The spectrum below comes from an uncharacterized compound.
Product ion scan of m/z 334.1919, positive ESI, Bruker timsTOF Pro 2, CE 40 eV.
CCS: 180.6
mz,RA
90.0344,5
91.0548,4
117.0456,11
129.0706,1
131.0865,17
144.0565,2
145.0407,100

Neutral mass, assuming [M+H]+: 334.1919 - 1.0073 = 333.1846 Da.
26 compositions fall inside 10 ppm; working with C21H23N3O (+1.5 ppm; RDBE 12).
Here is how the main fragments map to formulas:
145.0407 C8H5N2O+, loss of C13H19N
131.0865 C10H11+, loss of C11H13N3O
117.0456 C7H5N2+, loss of C14H19NO
91.0548 C7H7+, loss of C14H17N3O; benzyl/tropylium
On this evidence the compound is N-propyl-N-(1,2,3,4-tetrahydronaphthalen-2-yl)-1H-indazole-7-carboxamide (C21H23N3O), SMILES CCCN(C(=O)c1cccc2cn[nH]c12)C1CCc2ccccc2C1.
